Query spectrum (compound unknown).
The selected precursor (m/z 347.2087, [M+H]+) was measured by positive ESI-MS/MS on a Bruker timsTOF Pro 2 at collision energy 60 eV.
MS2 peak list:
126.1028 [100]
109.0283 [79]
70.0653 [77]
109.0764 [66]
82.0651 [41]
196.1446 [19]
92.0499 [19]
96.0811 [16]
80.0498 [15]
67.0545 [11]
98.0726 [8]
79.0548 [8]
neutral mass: 346.2005
precursor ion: C18H27N4O3+
fragments: 196.1446 C10H18N3O+; 126.1028 C6H12N3+; 109.0764 C6H9N2+; 109.0283 C6H5O2+; 96.0811 C6H10N+; 92.0499 C6H6N+; 82.0651 C5H8N+; 70.0653 C4H8N+
diagnostic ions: 70.0653 = pyrrolinium (proline/pyrrolidine immonium)
formula: C18H26N4O3
rdbe: 8
smiles: CC(C)c1nc(C2CCN(C(=O)C3CC(=O)N(C4CC4)C3)CC2)no1
